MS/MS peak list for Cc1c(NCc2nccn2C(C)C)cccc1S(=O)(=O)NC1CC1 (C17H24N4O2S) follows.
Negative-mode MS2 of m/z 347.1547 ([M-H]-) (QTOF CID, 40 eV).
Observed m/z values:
63.9629;7
67.0304;5
105.0575;35
106.0660;43
120.0131;6
168.0122;12
169.0192;19
170.0279;64
182.0261;6
185.0943;5
186.1029;69
195.0237;41
225.0713;100
237.0644;8
237.0713;14
292.1131;19
Ion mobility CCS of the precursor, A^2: 180.3
